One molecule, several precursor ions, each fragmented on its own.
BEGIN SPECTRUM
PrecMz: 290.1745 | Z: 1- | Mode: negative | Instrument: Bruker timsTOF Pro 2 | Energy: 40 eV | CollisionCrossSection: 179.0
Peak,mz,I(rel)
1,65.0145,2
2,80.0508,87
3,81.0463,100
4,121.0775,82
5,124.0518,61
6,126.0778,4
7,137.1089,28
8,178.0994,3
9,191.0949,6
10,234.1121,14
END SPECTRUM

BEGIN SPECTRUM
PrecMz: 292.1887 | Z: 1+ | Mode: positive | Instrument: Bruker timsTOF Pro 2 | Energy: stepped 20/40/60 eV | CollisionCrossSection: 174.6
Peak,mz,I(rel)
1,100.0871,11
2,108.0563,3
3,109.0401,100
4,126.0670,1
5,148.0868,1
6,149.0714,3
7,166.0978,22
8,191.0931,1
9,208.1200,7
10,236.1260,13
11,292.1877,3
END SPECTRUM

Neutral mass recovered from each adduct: 291.1818 from 290.1745 as [M-H]-, 291.1814 from 292.1887 as [M+H]+.
So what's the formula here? C13H21N7O. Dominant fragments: from the [M-H]- precursor, 234.1121 C9H12N7O-, 137.1089 C8H13N2-, 124.0518 C5H6N3O-, 121.0775 C7H9N2-, 81.0463 C4H5N2-. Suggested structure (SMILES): Cc1cc(C(=O)NCC(C)c2nnn[nH]2)nn1C(C)(C)C.
